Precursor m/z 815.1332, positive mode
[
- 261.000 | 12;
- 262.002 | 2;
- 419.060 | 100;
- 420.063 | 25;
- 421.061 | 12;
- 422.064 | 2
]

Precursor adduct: [2M+Na]+
Deduce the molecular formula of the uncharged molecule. C19H16N4O2S2
Moieties: methoxy; aniline nitrogen; thioether; benzene ring
Top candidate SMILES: COc1ccccc1Nc1nnc(SCc2ncc(-c3ccccc3)o2)s1
Instrument: Bruker timsTOF Pro 2
Which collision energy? 20/40/60 eV combined
CCS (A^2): 277.6
